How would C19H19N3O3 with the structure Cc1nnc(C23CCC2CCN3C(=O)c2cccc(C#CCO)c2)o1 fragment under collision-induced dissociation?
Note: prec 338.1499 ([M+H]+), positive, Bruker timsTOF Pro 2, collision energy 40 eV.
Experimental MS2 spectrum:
# Low [below 5%]
102.047 [C8H6+]
# Mid [5-30%]
131.050 [C9H7O+],103.055 [C8H7+],77.039 [C6H5+]
# High [above 30% of base peak]
159.045 [C10H7O2+]
